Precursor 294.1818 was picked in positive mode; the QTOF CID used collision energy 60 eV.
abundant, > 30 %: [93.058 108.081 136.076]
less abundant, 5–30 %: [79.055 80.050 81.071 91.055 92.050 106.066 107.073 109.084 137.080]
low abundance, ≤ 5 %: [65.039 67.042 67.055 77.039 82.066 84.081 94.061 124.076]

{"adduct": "[M+H]+", "formula": "C15H23N3O3", "smiles": "COCCN(C(=O)NCc1c(C)cc(C)[nH]c1=O)C1CC1"}
